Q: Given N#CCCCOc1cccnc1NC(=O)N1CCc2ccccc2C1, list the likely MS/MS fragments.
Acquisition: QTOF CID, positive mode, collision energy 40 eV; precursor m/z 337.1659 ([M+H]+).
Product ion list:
> [94.0296,13%]
> [105.0707,21%]
> [117.0706,31%]
> [134.0972,93%]
> [137.0352,100%]
> [142.0658,76%]
> [160.0763,56%]
> [204.0775,67%]
Ion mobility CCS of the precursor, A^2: 181.7
